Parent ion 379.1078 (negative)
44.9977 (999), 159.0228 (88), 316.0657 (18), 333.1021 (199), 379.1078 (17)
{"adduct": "[M+HCOO]-", "formula": "C15H18N4O3S", "fragments": "333.1021 C15H17N4O3S-, 159.0228 C5H7N2O2S-", "name": "1-[(1-ethyl-1H-pyrazol-4-yl)sulfonyl]-1,2,3,4-tetrahydroquinoline-5-carboxamide", "smiles": "CCn1cc(S(=O)(=O)N2CCCc3c(C(N)=O)cccc32)cn1", "instrument": "Orbitrap ID-X", "collision_energy": "15% (normalized)"}
